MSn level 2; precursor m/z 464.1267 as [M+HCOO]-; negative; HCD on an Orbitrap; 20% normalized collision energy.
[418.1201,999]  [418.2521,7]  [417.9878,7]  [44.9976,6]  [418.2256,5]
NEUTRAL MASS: 419.1293
FORMULA: C20H19F2N3O5
RDBE: 12
CLASS: Pyridinecarboxylic acids and derivatives
SMILES: CC1CCOC2Cn3cc(C(=O)NCc4ccc(F)cc4F)c(=O)c(O)c3C(=O)N12
NAME: Dolutegravir
